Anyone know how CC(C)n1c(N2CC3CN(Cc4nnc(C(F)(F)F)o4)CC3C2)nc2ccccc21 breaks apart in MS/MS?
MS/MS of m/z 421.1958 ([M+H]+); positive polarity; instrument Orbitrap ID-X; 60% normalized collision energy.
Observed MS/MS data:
(58.0648,22) <C3H8N+>|(96.0803,3) <C6H10N+>|(108.0803,100) <C7H10N+>|(121.0280,6)|(146.0709,22) <C8H8N3+>|(160.0864,2) <C9H10N3+>|(188.1180,4) <C11H14N3+>|(227.1288,2) <C13H15N4+>|(241.1445,4) <C14H17N4+>|(379.1482,2).
